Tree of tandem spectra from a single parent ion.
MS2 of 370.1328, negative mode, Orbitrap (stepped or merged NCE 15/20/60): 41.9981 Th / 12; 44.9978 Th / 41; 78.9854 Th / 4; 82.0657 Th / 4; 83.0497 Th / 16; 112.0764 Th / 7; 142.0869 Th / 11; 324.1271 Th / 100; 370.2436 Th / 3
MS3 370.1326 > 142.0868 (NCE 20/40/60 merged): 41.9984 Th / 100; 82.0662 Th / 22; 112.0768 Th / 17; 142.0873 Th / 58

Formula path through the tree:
C17H24NO6S- -(C10H12O4S)-> C7H12NO2-
- Precursor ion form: [M+HCOO]-
- Composition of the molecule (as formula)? C16H23NO4S
- Annotation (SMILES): Cc1ccc(CNC(=O)C2(C(C)C)COC2)cc1S(C)(=O)=O
- Can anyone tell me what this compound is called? N-[(3-methanesulfonyl-4-methylphenyl)methyl]-3-(propan-2-yl)oxetane-3-carboxamide
